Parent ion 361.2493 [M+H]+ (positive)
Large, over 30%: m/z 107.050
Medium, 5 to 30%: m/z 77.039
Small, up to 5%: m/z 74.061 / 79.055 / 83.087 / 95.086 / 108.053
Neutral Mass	360.2413
Candidate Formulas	C18H33FN2O4 (-1.1 ppm), C21H32N2O3 (+2.0 ppm), C20H37ClO3 (-3.1 ppm); 21 CHNOPSFCl formulas within 10 ppm
Formula	C21H32N2O3
Fragments	107.050 C7H7O+; 79.055 C6H7+; 77.039 C6H5+
Smiles	CC1(C)CC(NC(=O)NCc2ccc(OC3CCCCC3)cc2)CCO1
Instrument	Bruker timsTOF Pro 2
Collision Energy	60 eV
Ccs	196.2
